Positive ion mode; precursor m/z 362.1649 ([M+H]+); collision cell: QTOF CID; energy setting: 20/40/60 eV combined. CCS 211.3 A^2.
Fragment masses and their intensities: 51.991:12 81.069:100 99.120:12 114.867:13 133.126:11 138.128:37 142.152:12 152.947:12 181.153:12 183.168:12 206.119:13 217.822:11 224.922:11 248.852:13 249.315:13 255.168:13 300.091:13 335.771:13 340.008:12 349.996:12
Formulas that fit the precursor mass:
C17H23N5O2S (+1.0 ppm), C16H25ClFN3O3 (+2.1 ppm), C22H20FN3O (-3.9 ppm), C16H25ClF5N (-5.4 ppm), C14H24ClF4N3O (+8.9 ppm); 66 CHNOPSFCl formulas within 10 ppm
Which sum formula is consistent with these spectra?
C17H23N5O2S
Functional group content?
sulfone; tertiary amine; benzene ring; pyrrolidine
Canonical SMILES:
CS(=O)(=O)c1ccc(-n2nnnc2CN2CCC3(CCCC3)C2)cc1
